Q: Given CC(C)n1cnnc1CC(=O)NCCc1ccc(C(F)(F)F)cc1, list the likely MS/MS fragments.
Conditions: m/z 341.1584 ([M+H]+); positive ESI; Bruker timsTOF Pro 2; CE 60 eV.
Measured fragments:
82.0409=15
110.0358=8
127.0361=7
133.0454=100
153.0516=70
173.0583=12
